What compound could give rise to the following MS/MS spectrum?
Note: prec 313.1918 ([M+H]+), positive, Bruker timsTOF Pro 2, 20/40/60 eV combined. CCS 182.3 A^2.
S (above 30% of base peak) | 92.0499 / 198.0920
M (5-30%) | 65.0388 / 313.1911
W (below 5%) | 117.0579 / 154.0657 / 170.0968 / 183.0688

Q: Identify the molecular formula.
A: C19H24N2O2
Q: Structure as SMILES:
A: CC1CN(Cc2ccc(OCc3ccccn3)cc2)CC1CO
Q: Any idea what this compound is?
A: [(3S,4S)-4-methyl-1-({4-[(pyridin-2-yl)methoxy]phenyl}methyl)pyrrolidin-3-yl]methanol
